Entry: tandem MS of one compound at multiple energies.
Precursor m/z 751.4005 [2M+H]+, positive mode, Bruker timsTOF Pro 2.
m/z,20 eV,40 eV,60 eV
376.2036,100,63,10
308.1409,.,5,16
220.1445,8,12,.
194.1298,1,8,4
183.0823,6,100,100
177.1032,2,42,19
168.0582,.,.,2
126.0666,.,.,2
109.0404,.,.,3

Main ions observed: 376.2036 C20H27FN3O3+, 308.1409 C15H19FN3O3+, 220.1445 C12H18N3O+
So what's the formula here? C20H26FN3O3
Any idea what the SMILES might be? COc1cc(F)c(C(C)NC(=O)c2cnn(C3CCCC3)c2C)cc1OC
